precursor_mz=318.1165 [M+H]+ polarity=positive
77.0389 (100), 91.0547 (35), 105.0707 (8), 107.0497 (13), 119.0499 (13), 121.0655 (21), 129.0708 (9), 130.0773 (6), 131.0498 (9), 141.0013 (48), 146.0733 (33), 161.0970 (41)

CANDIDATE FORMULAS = C17H19NO3S (+2.1 ppm), C13H19NO8 (-5.8 ppm), C11H22Cl2FN3O2 (+6.0 ppm); 49 CHNOPSFCl formulas within 10 ppm
FORMULA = C17H19NO3S
GROUPS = methoxy; sulfonamide; benzene ring; pyrrolidine
SMILES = O=S(=O)(c1ccccc1)N1CCC(c2ccccc2OC)C1
INSTRUMENT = Bruker timsTOF Pro 2
COLLISION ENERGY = 40 eV
CCS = 165.7
